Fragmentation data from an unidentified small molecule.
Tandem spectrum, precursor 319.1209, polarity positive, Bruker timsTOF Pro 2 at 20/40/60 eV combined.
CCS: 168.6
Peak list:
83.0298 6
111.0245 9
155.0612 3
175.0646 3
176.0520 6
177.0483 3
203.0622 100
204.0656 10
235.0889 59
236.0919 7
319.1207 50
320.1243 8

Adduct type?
[M+H]+
Based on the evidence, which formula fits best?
C15H15FN4O3
Contained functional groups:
methoxy; aniline nitrogen; benzene ring; pyrrolidine; aryl fluoride
What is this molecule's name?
5-fluoro-2-[(2R,4R)-4-methoxy-2-(3-methyl-1,2,4-oxadiazol-5-yl)pyrrolidin-1-yl]-1,3-benzoxazole
In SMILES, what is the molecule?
COC1CC(c2nc(C)no2)N(c2nc3cc(F)ccc3o2)C1
